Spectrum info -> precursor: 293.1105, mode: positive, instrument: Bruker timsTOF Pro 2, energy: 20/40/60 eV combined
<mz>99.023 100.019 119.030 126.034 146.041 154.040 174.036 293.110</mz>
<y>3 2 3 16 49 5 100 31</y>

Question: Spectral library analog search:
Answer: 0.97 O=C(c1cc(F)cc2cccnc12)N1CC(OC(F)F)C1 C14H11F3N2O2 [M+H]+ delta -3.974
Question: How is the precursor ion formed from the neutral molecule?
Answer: [M+H]+
Question: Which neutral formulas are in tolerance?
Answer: C7H16ClF3N6O (+2.1 ppm), C15H14F2N2O2 (+3.0 ppm), C9H16N4O7 (+4.5 ppm), C7H18F2N4O4S (+5.3 ppm), C10H17FN4O3S (+9.2 ppm); 37 CHNOPSFCl formulas within 10 ppm
Question: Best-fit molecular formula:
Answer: C15H14F2N2O2
Question: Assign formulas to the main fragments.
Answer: 126.034 C9H4N+
Question: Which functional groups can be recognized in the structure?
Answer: amide; benzene ring; pyridine; morpholine; aryl fluoride
Question: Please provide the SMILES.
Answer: O=C(c1cc(F)cc2cccnc12)N1CCOC(CF)C1
